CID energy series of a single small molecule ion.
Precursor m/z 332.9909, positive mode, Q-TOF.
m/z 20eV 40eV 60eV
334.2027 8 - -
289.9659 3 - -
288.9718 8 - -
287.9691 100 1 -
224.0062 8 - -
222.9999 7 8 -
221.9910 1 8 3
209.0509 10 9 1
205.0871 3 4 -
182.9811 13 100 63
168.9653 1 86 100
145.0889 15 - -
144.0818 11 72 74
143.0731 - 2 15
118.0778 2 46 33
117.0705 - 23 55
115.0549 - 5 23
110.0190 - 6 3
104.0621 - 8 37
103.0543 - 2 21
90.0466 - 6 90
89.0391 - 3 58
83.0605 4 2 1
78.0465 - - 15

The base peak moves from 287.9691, C10H11BrNO2S+, at the lowest energy to 168.9653, C7H6Br+, at the highest.
- Which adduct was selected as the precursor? [M+H]+
- Product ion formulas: 287.9691 C10H11BrNO2S+, 168.9653 C7H6Br+, 90.0466 C7H6+, 89.0391 C7H5+
- What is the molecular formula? C11H13BrN2O3S
- Give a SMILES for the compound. Brc1ccc(S(=O)(=O)NC2(C(N)=O)CC2)c(C)c1
